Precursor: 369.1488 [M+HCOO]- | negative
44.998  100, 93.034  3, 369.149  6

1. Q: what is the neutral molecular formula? C16H24N2O3S
2. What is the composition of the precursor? C17H25N2O5S-
3. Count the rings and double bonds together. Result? 6
4. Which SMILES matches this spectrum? COC1(CNC(=O)NCCOc2ccccc2)CCSCC1
5. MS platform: Orbitrap ID-X
6. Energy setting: merged NCE 15/20/60
